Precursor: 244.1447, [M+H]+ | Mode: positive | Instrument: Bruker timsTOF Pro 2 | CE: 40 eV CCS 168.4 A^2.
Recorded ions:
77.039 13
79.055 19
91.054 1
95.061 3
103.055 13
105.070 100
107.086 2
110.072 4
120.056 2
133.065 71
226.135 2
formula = C14H17N3O
smiles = Cc1ccc(C(=O)Nc2c(C)n[nH]c2C)cc1C
name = N-(3,5-dimethyl-1H-pyrazol-4-yl)-3,4-dimethylbenzamide
